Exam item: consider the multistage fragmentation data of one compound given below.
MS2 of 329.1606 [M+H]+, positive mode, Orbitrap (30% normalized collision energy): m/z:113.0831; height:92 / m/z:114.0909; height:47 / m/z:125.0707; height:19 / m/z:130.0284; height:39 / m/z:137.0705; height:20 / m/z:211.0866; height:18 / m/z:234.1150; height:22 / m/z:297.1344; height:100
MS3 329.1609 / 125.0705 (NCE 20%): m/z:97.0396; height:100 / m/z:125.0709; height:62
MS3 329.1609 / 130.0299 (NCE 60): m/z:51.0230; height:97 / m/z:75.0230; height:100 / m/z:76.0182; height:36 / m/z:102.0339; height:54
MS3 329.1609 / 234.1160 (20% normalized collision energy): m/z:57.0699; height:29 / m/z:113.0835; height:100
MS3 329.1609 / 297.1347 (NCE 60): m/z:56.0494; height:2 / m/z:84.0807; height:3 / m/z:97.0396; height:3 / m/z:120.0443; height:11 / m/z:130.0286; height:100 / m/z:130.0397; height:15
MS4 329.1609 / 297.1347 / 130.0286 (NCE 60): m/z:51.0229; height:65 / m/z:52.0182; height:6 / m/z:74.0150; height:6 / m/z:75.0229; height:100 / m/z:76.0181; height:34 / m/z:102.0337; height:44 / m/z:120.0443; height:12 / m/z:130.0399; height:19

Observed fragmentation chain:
C17H21N4O3+, minus C11H12N2O2 gives C6H9N2O+
C17H21N4O3+, minus CH4O gives C16H17N4O2+, minus C8H13N3O gives C8H4NO+
Q: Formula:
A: C17H20N4O3
Q: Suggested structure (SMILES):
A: C12CCN(C(=O)c3cccc(C#N)c3)CC1NC(=O)N2CCOC
Q: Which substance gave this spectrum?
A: 3-[(3aR,7aS)-1-(2-methoxyethyl)-2-oxo-octahydro-1H-imidazo[4,5-c]pyridine-5-carbonyl]benzonitrile
